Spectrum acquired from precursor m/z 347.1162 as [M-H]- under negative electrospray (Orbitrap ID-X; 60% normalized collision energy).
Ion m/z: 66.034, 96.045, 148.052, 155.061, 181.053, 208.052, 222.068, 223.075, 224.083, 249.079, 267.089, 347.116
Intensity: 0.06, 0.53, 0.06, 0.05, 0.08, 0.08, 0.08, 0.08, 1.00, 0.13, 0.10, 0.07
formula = C19H16N4O3
smiles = Cc1nn(-c2ccccc2)c2[nH]cc(C(=O)NCc3ccco3)c(=O)c12
